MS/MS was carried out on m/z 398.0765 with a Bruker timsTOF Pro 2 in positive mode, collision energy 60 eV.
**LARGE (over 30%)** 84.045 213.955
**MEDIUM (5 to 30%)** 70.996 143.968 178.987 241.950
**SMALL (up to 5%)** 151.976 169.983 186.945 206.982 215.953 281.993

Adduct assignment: [M+H]+. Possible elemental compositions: C25H16ClNS (+0.1 ppm), C17H20ClN3O2S2 (+1.7 ppm), C26H11N3S (+4.7 ppm), C18H7N9O3 (+5.1 ppm); 200 CHNOPSFCl formulas within 10 ppm. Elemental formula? C17H20ClN3O2S2. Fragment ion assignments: 241.950 C9H5ClNOS2+, 213.955 C8H5ClNS2+, 84.045 C4H6NO+. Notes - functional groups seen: amide, lactam, thiophene, thiazole, aryl chloride. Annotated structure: CC(C)(C)N1CC(NC(=O)Cc2csc(-c3ccc(Cl)s3)n2)CC1=O.
